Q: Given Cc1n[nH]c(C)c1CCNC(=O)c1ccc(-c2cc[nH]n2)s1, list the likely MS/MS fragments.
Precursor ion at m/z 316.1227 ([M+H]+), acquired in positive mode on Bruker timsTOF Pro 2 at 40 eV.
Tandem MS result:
105.045 = 5; 121.011 = 10; 122.008 = 3; 123.092 = 18; 149.017 = 8; 177.012 = 100; 179.008 = 5
Ion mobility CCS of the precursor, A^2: 176.0
